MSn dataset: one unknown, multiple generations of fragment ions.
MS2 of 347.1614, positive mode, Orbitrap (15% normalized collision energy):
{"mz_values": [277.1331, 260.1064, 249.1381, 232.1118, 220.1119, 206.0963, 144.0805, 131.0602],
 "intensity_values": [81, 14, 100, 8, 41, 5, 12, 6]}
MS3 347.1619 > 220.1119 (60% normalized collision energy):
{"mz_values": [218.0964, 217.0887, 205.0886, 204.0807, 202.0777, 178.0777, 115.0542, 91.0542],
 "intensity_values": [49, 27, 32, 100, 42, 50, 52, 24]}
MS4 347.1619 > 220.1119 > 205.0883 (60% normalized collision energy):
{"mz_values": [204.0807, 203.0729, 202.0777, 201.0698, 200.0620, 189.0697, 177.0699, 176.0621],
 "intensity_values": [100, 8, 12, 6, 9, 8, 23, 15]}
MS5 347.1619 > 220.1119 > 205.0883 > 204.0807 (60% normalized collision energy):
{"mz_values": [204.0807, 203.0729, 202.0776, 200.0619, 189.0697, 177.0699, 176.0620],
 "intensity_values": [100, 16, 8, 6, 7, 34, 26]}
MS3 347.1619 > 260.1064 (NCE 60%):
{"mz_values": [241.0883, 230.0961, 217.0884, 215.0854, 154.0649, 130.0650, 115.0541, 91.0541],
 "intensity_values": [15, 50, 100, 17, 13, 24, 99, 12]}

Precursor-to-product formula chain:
C19H19N6O+ -(CH5N5)-> C18H14NO+
adduct: [M+H]+
formula: C19H18N6O
smiles: O=C(NCCc1c[nH]c2ccccc12)C(c1ccccc1)n1cnnn1
name: EiM08-18158
